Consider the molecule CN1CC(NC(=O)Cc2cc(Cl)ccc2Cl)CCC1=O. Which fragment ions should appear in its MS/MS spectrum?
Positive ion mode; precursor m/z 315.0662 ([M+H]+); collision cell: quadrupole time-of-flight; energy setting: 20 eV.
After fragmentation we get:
[98.061,13%] [C5H8NO+] [112.076,36%] [C6H10NO+] [129.103,49%] [C6H13N2O+] [130.088,16%] [284.025,36%] [C13H12Cl2NO2+] [315.067,100%] [C14H17Cl2N2O2+]
Collision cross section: 169.5
